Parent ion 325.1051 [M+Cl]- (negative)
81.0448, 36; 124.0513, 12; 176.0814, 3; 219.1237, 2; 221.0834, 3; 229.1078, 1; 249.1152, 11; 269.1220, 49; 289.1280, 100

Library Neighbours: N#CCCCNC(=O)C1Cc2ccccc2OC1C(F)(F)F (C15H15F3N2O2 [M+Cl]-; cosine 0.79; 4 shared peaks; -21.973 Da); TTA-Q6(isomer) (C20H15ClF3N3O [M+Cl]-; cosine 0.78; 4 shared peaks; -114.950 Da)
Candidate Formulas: C12H17F3N4O (+0.9 ppm), C12H20F2N4S (-6.8 ppm), C7H20F2N6O2S (+7.1 ppm); 21 CHNOPSFCl formulas within 10 ppm
Formula: C12H17F3N4O
Fragments: 289.1280 C12H16F3N4O-, 269.1220 C12H15F2N4O-, 81.0448 C4H5N2-
Smiles: Cc1ncc(C(=O)NC2CCN(CC(F)(F)F)CC2)[nH]1
Instrument: Bruker timsTOF Pro 2
Collision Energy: 40 eV
Ccs: 170.1
